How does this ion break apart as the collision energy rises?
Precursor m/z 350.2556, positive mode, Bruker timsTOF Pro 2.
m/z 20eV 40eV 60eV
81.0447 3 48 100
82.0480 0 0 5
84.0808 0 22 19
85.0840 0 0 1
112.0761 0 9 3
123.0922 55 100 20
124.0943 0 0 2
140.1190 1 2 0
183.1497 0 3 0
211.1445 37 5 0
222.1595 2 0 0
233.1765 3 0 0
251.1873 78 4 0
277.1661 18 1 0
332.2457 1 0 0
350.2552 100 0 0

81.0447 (C4H5N2+) becomes the base peak at high energy, while 350.2552 (C18H32N5O2+) holds that role at low energy.
Q: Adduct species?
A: [M+H]+
Q: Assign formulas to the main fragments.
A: 277.1661 C14H21N4O2+, 251.1873 C13H23N4O+, 211.1445 C11H19N2O2+, 123.0922 C7H11N2+, 84.0808 C5H10N+, 81.0447 C4H5N2+
Q: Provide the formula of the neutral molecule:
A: C18H31N5O2
Q: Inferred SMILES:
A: CC(C)CNC(=O)N1CCCC(C(=O)NCc2ccn(C(C)C)n2)C1
